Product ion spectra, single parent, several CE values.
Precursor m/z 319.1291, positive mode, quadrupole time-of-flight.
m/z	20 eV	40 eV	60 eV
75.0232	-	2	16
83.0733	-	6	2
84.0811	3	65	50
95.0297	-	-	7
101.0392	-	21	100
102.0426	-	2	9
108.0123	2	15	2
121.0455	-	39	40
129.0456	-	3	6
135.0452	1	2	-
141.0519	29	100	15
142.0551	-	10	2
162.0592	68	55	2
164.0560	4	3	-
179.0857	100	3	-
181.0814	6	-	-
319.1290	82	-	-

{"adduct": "[M+H]+", "fragments": "162.0592 C6H12NO2S+, 141.0519 C8H7F2+, 108.0123 C2H6NO2S+, 84.0811 C5H10N+, 75.0232 C6H3+", "formula": "C14H20F2N2O2S", "name": "[1-(3,5-difluorophenyl)ethyl]({[(2R)-1-methanesulfonylpyrrolidin-2-yl]methyl})amine", "smiles": "CC(NCC1CCCN1S(C)(=O)=O)c1cc(F)cc(F)c1"}
